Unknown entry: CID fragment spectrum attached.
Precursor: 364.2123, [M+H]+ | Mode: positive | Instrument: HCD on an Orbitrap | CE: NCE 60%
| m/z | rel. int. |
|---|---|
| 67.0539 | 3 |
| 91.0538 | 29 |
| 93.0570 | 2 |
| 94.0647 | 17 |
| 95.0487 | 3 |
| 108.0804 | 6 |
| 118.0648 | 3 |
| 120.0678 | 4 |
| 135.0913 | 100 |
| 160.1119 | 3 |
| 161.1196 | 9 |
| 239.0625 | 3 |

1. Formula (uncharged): C21H25N5O
2. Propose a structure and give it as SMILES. CCc1c(C(=O)NC2CCCc3nn(C)cc32)cnn1Cc1ccccc1
